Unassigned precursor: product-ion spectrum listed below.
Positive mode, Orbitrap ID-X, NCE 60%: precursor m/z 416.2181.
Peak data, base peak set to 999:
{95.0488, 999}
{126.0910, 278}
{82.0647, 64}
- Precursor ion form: [M+H]+
- Loss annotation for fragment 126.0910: C15H18N2O4
- Suggest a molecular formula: C22H29N3O5
- DBE: 10
- Structural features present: ester; amide; methoxy; piperidine; furan
- In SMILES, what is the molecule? COC(=O)c1c(C)[nH]c(C(=O)N2CCC(CC(=O)NCc3ccc(C)o3)CC2)c1C
